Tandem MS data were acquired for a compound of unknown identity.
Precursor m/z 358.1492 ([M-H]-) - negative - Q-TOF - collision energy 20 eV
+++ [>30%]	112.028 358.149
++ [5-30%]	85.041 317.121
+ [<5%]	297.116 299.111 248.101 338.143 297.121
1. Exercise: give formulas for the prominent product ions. 85.041 C3H5N2O-
2. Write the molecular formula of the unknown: C15H20F3N5O2
3. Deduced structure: Cc1noc(C(C)NC(=O)C(C)c2c(C)nn(CC(F)(F)F)c2C)n1
